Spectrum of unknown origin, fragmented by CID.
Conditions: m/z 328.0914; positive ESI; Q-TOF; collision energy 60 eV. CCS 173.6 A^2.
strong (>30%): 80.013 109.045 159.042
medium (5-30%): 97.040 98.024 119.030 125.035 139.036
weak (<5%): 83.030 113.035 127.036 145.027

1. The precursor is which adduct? [M+H]+
2. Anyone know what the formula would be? C14H12F3N3O3
3. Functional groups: amide, benzene ring, trifluoromethyl
4. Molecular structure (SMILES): O=C(Cn1[nH]c(=O)ccc1=O)NCc1cccc(C(F)(F)F)c1
